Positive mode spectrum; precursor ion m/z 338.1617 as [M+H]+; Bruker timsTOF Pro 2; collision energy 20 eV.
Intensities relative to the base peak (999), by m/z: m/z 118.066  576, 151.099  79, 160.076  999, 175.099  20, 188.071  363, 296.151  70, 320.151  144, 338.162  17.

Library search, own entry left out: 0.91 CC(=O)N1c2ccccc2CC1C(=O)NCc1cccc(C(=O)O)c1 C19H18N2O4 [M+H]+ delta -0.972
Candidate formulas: C18H19N5O2 (+1.6 ppm), C15H29ClNO3P (-8.7 ppm), C12H23F4NO5 (+9.5 ppm); 38 CHNOPSFCl formulas within 10 ppm
So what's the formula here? C18H19N5O2
Precursor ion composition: C18H20N5O2+
Note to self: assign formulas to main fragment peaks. 320.151 C18H18N5O+, 296.151 C16H18N5O+, 188.071 C11H10NO2+, 160.076 C10H10NO+, 151.099 C7H11N4+, 118.066 C8H8N+
Which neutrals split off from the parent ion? H2O (water) to 320.151, C2H2O (ketene) to 296.151
Total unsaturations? 12
SMILES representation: CC(=O)N1c2ccccc2CC1C(=O)Nc1cc(C)n(CCC#N)n1
